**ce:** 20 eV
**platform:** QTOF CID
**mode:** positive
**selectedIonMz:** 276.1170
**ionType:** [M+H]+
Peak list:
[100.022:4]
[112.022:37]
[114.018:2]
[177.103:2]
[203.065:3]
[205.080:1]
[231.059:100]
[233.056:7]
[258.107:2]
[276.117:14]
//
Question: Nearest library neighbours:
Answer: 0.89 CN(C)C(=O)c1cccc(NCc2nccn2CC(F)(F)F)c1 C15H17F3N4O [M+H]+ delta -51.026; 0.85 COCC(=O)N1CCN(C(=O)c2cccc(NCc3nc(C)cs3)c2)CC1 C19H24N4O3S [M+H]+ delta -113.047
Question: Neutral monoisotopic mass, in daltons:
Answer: 275.1092
Question: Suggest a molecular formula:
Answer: C14H17N3OS
Question: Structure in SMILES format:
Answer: CCNC(=O)c1cccc(NCc2nc(C)cs2)c1
Question: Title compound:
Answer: N-ethyl-3-{[(4-methyl-1,3-thiazol-2-yl)methyl]amino}benzamide
